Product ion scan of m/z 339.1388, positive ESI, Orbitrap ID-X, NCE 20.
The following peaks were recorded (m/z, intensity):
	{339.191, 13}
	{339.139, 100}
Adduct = [M+H]+
Neutral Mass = 338.1314
Formula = C17H18N6S
